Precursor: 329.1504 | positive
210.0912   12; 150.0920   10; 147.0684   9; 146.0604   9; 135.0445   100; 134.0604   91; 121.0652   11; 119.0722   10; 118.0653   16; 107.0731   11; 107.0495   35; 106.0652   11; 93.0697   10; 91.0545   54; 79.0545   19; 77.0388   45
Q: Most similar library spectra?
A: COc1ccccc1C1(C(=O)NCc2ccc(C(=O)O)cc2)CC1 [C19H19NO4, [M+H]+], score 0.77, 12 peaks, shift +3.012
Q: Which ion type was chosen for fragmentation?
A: [M+H]+
Q: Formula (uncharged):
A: C18H20N2O4
Q: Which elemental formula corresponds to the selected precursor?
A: C18H21N2O4+
Q: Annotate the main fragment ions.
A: 135.0445 C8H7O2+; 134.0604 C8H8NO+; 118.0653 C8H8N+; 107.0731 C7H9N+; 107.0495 C7H7O+; 91.0545 C7H7+; 79.0545 C6H7+; 77.0388 C6H5+
Q: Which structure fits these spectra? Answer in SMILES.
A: COc1ccc(C)cc1NC(=O)COc1cc(C)ccc1C(N)=O
Q: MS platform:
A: Bruker timsTOF Pro 2
Q: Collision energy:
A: 60 eV
Q: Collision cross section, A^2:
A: 182.2
